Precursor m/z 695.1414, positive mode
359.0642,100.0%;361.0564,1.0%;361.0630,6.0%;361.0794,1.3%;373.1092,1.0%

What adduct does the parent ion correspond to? [2M+Na]+. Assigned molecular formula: C13H15F3N2O3S. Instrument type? Bruker timsTOF Pro 2. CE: 60 eV. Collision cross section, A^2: 235.9.
